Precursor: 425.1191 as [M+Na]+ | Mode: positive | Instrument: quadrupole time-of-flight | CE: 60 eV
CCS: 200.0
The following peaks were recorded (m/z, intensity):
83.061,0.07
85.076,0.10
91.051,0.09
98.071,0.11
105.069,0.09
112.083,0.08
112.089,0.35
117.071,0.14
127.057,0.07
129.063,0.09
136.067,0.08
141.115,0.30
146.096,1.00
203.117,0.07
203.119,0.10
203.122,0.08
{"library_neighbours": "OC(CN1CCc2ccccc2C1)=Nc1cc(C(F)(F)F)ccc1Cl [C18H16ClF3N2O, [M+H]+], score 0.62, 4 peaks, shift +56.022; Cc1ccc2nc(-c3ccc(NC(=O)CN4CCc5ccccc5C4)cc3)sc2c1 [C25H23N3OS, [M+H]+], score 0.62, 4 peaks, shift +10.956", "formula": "C20H17F3N4O2", "precursor_ion": "C20H17F3N4NaO2+", "fragments": "146.096 C10H12N+; 98.071 C4H8N3+; 85.076 C4H9N2+", "smiles": "NC(=O)C1(c2ccccc2)CCN(Cc2nc(-c3cc(F)c(F)c(F)c3)no2)C1"}
